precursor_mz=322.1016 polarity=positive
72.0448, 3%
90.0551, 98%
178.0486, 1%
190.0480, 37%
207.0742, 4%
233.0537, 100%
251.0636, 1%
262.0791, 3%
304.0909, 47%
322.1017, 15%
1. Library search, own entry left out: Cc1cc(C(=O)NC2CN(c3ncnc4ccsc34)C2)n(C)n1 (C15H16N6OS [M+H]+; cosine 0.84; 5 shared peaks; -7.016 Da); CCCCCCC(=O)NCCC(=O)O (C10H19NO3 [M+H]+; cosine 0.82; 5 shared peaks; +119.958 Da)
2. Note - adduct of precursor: [M+H]+
3. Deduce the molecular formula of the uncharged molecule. C12H14F3N3O4
4. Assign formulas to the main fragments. 304.0909 C12H13F3N3O3+, 262.0791 C10H11F3N3O2+, 233.0537 C9H8F3N2O2+, 207.0742 C8H10F3N2O+, 190.0480 C8H7F3NO+, 90.0551 C3H8NO2+, 72.0448 C3H6NO+
5. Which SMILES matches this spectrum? O=C(O)CCNC(=O)NCc1cccnc1OCC(F)(F)F
6. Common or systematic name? 3-[({[2-(2,2,2-trifluoroethoxy)pyridin-3-yl]methyl}carbamoyl)amino]propanoic acid
7. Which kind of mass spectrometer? Bruker timsTOF Pro 2
8. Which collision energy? 20 eV
9. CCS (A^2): 163.4
